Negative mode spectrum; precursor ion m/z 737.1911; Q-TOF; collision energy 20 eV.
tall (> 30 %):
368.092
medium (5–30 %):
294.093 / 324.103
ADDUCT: [2M-H]-
FORMULA: C15H19N3O6S
FRAGMENTS: 368.092 C15H18N3O6S-
RDBE: 8
